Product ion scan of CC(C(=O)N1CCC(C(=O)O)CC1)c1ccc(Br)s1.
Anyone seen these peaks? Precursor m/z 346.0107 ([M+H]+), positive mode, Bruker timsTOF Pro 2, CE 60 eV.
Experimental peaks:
84.003 : 52 = C4H4S+, 84.081 : 48 = C5H10N+
94.065 : 28 = C6H8N+, 109.011 : 35 = C6H5S+
110.019 : 1000 = C6H6S+, 112.076 : 43 = C6H10NO+
188.937 : 518 = C6H6BrS+
